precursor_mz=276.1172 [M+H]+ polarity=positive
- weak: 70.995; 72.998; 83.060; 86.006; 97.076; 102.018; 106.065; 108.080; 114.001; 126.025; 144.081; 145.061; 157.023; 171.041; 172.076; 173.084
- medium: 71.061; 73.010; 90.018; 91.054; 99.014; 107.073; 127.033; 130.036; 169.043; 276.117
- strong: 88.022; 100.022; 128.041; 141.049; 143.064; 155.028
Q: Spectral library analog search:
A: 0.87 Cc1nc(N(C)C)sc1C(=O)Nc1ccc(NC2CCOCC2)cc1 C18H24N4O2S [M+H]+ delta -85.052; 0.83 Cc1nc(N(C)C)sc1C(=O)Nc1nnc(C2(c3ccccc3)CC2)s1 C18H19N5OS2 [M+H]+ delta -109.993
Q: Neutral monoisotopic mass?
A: 275.1092
Q: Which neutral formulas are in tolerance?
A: C6H19ClFN7S (+1.5 ppm), C8H16F3N3O4 (+2.3 ppm), C14H17N3OS (+2.5 ppm), C13H19ClFNO2 (+4.0 ppm), C8H17ClF3N5 (-9.2 ppm); 26 CHNOPSFCl formulas within 10 ppm
Q: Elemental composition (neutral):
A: C14H17N3OS
Q: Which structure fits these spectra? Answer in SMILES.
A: C(=O)(Nc1cccc(C)c1)c1sc(N(C)C)nc1C
Q: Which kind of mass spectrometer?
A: Bruker timsTOF Pro 2
Q: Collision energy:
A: 40 eV
Q: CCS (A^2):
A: 166.8
